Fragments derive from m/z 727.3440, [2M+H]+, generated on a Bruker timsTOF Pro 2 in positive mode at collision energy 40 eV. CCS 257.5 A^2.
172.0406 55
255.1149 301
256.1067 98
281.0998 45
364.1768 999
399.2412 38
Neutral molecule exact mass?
363.1695
Deduce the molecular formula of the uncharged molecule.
C20H21N5O2
What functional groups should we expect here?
amide; benzene ring; piperidine
Q: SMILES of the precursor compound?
c1(-c2nc(C(=O)N3CCC(N(C)c4cccnn4)CC3)co2)ccccc1
